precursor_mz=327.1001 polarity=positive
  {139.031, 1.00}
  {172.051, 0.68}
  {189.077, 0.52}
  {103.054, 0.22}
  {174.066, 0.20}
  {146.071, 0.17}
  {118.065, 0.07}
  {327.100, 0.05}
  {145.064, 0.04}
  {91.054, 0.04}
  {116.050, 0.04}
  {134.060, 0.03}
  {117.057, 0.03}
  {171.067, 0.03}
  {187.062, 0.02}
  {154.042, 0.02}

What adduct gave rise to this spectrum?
[M+H]+
Write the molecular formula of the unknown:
C17H15ClN4O
Major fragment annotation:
189.077 C9H9N4O+; 172.051 C9H6N3O+; 139.031 C8H8Cl+
SMILES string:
c1(-c2[nH]ncc2C(=O)NC(C)c2ccc(Cl)cc2)cccnc1
MS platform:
Orbitrap ID-X
Collision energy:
45% (normalized)
